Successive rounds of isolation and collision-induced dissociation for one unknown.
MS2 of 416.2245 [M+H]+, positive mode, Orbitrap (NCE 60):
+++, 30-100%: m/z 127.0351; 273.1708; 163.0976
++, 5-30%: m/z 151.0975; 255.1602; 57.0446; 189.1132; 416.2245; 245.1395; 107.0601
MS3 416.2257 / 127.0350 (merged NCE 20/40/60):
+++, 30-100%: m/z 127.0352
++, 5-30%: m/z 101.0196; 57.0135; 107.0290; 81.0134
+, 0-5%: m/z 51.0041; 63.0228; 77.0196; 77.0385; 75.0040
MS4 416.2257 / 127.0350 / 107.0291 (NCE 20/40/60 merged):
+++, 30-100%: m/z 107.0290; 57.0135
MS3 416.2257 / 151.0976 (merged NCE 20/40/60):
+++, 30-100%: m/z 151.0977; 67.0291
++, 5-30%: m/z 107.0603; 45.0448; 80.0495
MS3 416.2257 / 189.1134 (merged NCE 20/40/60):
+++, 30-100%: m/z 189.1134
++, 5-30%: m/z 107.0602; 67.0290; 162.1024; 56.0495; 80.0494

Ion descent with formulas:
C22H28F2N5O+, minus C15H23N5O gives C7H5F2+, minus FH gives C7H4F+
C22H28F2N5O+, minus C15H17F2NO gives C7H11N4+
C22H28F2N5O+, minus C12H15F2NO gives C10H13N4+
Formula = C22H27F2N5O
Smiles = O=C(CCC1CCN(c2cc(NC3CC3)ncn2)CC1)NCc1cc(F)ccc1F
Name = 3-{1-[6-(CYCLOPROPYLAMINO)PYRIMIDIN-4-YL]PIPERIDIN-4-YL}-N-[(2,5-DIFLUOROPHENYL)METHYL]PROPANAMIDE
